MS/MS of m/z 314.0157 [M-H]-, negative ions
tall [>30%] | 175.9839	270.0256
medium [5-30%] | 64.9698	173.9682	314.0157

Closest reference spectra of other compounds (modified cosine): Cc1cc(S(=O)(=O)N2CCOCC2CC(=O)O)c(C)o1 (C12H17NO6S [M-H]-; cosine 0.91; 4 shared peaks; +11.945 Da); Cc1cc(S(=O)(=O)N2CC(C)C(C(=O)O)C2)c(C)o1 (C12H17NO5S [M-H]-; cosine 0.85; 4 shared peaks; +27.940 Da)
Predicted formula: C12H13NO5S2
Which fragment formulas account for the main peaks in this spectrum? 270.0256 C11H12NO3S2-; 175.9839 C5H6NO2S2-; 173.9682 C5H4NO2S2-; 64.9698 HO2S-
Structure, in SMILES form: Cc1oc(C)c(S(=O)(=O)NCc2ccsc2)c1C(=O)O
Instrument: Orbitrap ID-X
Energy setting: NCE 20
